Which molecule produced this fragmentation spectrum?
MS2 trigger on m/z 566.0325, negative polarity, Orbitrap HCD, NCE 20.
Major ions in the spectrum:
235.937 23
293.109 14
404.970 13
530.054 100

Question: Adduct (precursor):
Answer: [M+Cl]-
Question: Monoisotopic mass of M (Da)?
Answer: 531.0631
Question: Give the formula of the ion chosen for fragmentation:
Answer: C21H21ClF3IN3O2-
Question: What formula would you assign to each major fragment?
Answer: 530.054 C21H20F3IN3O2-; 235.937 C6H4FIN-
Question: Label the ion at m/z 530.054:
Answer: C21H20F3IN3O2-
Question: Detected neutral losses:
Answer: ClH (hydrogen chloride) to 530.054
Question: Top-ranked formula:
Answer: C21H21F3IN3O2
Question: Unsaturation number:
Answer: 11
Question: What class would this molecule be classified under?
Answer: Benzene and substituted derivatives / Benzoic acids and derivatives
Question: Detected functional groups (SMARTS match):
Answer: amide; alcohol; secondary amine; aniline nitrogen; benzene ring; piperidine; aryl fluoride
Question: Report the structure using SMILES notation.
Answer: O=C(c1ccc(F)c(F)c1Nc1ccc(I)cc1F)N1CC(O)(C2CCCCN2)C1
Question: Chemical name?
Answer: Cobimetinib
